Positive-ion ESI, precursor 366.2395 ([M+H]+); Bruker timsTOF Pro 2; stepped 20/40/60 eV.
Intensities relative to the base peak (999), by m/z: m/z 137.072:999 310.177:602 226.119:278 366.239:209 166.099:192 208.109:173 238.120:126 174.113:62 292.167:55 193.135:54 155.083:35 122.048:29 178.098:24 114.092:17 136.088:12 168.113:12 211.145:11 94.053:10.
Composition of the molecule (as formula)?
C19H31N3O4
Putative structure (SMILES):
CC(C)c1cc(C(=O)N(CCC(=O)O)C2CCOCC2)nn1C(C)(C)C
